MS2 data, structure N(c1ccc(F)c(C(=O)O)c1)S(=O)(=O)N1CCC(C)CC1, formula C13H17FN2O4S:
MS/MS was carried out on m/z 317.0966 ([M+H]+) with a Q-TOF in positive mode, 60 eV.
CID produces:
78.034:49 79.018:15 80.013:86 82.030:25 83.030:20 84.081:22 98.097:77 100.113:11 106.029:100 108.024:17 110.041:23 134.025:47
